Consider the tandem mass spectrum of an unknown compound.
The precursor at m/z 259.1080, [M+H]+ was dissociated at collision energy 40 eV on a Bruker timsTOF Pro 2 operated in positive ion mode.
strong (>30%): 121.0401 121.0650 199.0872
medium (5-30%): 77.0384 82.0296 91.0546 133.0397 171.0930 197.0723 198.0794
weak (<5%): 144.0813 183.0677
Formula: C14H14N2O3
Smiles: n1ccc(O)c(NC(=O)C(OC)c2ccccc2)c1
Name: N-(4-hydroxypyridin-3-yl)-2-methoxy-2-phenylacetamide
